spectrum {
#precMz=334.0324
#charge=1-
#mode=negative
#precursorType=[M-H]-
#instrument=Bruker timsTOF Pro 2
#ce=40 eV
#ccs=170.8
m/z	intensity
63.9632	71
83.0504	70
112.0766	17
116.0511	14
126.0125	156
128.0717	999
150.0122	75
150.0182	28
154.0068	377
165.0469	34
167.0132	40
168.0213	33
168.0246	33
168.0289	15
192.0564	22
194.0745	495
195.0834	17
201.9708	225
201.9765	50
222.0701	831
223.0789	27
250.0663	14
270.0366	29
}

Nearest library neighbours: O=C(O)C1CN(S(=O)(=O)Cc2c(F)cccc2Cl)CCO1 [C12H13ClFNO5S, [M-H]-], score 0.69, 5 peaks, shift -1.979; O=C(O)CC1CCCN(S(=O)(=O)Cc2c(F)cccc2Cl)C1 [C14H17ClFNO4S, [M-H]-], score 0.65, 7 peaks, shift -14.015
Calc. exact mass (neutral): 335.0394
Based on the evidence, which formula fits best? C13H15ClFNO4S
Assigned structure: O=C(O)C1CCCN(S(=O)(=O)Cc2c(F)cccc2Cl)C1
Identify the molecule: (3R)-1-[(2-chloro-6-fluorophenyl)methanesulfonyl]piperidine-3-carboxylic acid
